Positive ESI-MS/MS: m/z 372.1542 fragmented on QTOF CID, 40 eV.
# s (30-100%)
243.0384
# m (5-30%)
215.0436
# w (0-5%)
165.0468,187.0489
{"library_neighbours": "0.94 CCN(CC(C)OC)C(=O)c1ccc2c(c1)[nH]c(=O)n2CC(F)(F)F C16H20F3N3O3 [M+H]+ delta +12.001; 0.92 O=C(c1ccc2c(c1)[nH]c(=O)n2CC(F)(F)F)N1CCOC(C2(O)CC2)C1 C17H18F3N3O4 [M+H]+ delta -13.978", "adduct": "[M+H]+", "neutral_mass": "371.1457", "candidate_formulas": "C8H22F4N7O3P (+3.1 ppm), C17H20F3N3O3 (+3.4 ppm), C20H17N7O (-6.8 ppm); 81 CHNOPSFCl formulas within 10 ppm", "formula": "C17H20F3N3O3", "smiles": "COCC1(C)CCN(C(=O)c2ccc3c(c2)[nH]c(=O)n3CC(F)(F)F)C1"}
